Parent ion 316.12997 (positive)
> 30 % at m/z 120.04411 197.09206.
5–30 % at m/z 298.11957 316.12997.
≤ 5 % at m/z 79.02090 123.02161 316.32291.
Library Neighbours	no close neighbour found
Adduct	[M+H]+
Candidate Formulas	C9H17N9O2S (+0.3 ppm), C16H23ClFNS (+1.0 ppm), C13H18FN3O5 (-1.1 ppm), C16H17N3O4 (+2.5 ppm), C19H16F3N (-2.5 ppm); 19 CHNOPSFCl formulas within 5 ppm
Formula	C16H17N3O4
Precursor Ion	C16H18N3O4+
Smiles	CCc1n[nH]c(=O)c(C(=O)Nc2ccc(C(=O)O)cc2)c1CC
Name	4-(5,6-diethyl-3-oxo-2,3-dihydropyridazine-4-amido)benzoic acid
Instrument	Orbitrap ID-X
Collision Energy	NCE 20
